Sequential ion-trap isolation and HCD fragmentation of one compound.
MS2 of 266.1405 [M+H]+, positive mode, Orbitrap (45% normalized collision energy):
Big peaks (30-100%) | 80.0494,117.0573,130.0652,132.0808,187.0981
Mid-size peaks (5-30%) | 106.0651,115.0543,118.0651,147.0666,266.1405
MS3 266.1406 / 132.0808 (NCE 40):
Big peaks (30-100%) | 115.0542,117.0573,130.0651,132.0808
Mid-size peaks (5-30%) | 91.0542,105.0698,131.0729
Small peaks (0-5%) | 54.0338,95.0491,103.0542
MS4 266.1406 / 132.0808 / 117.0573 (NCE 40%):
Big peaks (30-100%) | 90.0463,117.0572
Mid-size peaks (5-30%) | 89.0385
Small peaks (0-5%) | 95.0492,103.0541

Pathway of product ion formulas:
C15H16N5+, minus C6H6N4 gives C9H10N+, minus CH3 gives C8H7N+
{"formula": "C15H15N5", "smiles": "Cc1cc(C#N)nc(N2CCCC2c2cccnc2)n1"}
